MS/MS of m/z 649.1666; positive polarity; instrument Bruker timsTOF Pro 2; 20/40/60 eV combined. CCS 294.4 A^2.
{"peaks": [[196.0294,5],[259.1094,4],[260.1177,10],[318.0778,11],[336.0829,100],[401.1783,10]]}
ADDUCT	[2M+Na]+
FORMULA	C16H15N3O2S
